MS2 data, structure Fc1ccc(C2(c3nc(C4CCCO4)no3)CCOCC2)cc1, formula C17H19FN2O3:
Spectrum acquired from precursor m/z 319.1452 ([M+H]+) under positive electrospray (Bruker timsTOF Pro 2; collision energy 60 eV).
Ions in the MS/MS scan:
71.0489   0.32, 109.0469   1.00, 115.0564   0.50, 123.0633   0.58, 133.0466   0.50
